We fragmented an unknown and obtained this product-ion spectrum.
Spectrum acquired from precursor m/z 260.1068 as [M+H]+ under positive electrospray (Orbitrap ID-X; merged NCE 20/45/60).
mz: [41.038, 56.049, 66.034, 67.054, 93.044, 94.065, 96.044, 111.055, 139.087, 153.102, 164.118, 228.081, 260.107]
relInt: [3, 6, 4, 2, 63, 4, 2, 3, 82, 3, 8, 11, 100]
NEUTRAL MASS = 259.0991
PRECURSOR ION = C10H18N3O3S+
FRAGMENTS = 228.081 C9H14N3O2S+, 153.102 C8H13N2O+, 139.087 C7H11N2O+, 93.044 C5H5N2+, 56.049 C3H6N+
NEUTRAL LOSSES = CH4O (methanol) to 228.081
FORMULA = C10H17N3O3S
RDBE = 4
GROUPS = methoxy, aniline nitrogen, sulfonamide, pyridine
SMILES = COCCNc1ccnc(S(=O)(=O)NCC)c1
